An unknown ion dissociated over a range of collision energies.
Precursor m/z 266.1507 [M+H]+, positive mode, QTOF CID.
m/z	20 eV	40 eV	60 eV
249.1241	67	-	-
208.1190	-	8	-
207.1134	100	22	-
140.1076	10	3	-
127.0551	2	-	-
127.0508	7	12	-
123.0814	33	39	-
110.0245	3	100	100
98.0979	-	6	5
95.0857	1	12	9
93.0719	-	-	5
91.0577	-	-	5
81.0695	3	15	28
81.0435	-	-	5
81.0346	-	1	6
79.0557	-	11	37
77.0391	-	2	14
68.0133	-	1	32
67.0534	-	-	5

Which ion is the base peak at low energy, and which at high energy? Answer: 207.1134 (C11H15N2O2+) and 110.0245 (C5H4NO2+), respectively.
Question: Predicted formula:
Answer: C13H19N3O3
Question: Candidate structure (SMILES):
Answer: Cc1ocnc1C(=O)NC1(CC(N)=O)CCCCC1
Question: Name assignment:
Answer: N-[1-(carbamoylmethyl)cyclohexyl]-5-methyl-1,3-oxazole-4-carboxamide
